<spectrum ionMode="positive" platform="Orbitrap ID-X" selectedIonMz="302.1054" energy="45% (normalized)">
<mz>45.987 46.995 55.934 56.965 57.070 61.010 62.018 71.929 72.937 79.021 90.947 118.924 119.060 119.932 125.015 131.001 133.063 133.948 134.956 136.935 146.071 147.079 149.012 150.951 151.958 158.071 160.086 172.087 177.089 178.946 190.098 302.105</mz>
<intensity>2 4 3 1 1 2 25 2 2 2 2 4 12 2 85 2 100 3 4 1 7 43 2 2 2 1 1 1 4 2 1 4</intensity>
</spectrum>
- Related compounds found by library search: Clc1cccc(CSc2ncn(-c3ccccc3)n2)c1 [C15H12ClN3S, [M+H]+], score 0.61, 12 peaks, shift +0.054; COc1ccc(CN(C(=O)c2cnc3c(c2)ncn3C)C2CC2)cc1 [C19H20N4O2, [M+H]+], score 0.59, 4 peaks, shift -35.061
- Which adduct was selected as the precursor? [M+H]+
- Empirical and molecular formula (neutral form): C16H16ClN3O
- Which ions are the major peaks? 147.079 C8H9N3+, 146.071 C8H8N3+, 133.063 C7H7N3+, 125.015 C7H6Cl+, 119.060 C7H7N2+
- Functional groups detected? alcohol, benzene ring, imidazole, aryl chloride
- Resolved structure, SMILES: OCCNc1nc2ccccc2n1Cc1cccc(Cl)c1
